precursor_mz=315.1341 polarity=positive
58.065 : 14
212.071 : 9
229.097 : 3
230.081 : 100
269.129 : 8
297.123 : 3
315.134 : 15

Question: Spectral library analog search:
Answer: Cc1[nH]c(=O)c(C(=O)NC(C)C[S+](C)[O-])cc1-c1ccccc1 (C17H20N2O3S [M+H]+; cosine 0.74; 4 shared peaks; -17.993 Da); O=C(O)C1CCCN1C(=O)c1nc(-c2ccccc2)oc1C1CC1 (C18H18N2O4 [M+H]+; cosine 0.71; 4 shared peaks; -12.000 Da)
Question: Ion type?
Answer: [M+H]+
Question: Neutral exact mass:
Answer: 314.1267
Question: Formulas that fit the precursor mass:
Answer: C8H20FN6O4P (+0.2 ppm), C17H18N2O4 (+0.5 ppm), C12H21F3N2O2S (-2.4 ppm), C10H15F5N6 (-3.2 ppm), C13H25F2O2PS (-4.0 ppm); 24 CHNOPSFCl formulas within 5 ppm
Question: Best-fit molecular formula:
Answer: C17H18N2O4
Question: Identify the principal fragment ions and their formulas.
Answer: 269.129 C16H17N2O2+; 212.071 C13H10NO2+; 58.065 C3H8N+
Question: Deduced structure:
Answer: CC(C)(NC(=O)c1cccc(OCc2cccnc2)c1)C(=O)O
Question: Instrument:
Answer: Orbitrap ID-X
Question: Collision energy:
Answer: NCE 20%
